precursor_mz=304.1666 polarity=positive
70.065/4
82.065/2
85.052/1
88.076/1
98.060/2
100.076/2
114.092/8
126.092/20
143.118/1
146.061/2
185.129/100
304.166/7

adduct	[M+H]+
candidate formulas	C16H21N3O3 (+3.4 ppm), C13H25ClF3NO (+5.4 ppm), C16H24ClF2N (+9.2 ppm), C21H21NO (-9.9 ppm); 22 CHNOPSFCl formulas within 10 ppm
formula	C16H21N3O3
fragments	185.129 C9H17N2O2+, 126.092 C7H12NO+, 114.092 C6H12NO+, 70.065 C4H8N+
diagnostic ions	100.076 = methylene-morpholinium
smiles	CC(=O)NCC1CN(C(C)c2nc3ccccc3o2)CCO1
name	N-({4-[1-(1,3-benzoxazol-2-yl)ethyl]morpholin-2-yl}methyl)acetamide
instrument	Bruker timsTOF Pro 2
collision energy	20/40/60 eV combined
ccs	169.5
